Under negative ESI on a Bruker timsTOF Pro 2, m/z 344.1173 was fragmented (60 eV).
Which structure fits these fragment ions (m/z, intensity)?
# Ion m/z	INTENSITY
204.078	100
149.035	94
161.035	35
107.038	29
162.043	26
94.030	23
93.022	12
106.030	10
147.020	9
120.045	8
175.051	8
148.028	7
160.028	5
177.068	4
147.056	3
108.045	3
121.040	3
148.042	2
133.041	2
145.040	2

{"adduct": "[M-H]-", "neutral_mass": "345.1244", "formula": "C18H20ClN3O2", "fragments": "204.078 C10H10N3O2-, 175.051 C9H7N2O2-, 161.035 C8H5N2O2-, 149.035 C7H5N2O2-, 147.020 C7H3N2O2-, 120.045 C7H6NO-, 106.030 C6H4NO-, 94.030 C5H4NO-", "smiles": "CC(c1ccc(Cl)cc1)N1CCN(C(=O)c2cc[nH]c(=O)c2)CC1"}
